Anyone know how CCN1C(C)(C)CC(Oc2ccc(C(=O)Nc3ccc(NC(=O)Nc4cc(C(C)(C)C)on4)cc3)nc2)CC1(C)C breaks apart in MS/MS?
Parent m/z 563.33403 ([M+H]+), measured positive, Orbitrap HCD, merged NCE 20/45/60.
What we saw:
{"msms": [[86.09617, 100, "C5H12N+"], [563.33426, 16, "C31H43N6O4+"], [275.15102, 16, "C14H19N4O2+"], [141.10217, 12, "C7H13N2O+"], [58.06496, 12, "C3H8N+"], [112.11188, 11, "C7H14N+"], [140.03417, 10], [168.17479, 10, "C11H22N+"], [112.03919, 8], [206.08145, 6], [178.08649, 5], [81.06965, 5, "C6H9+"]]}
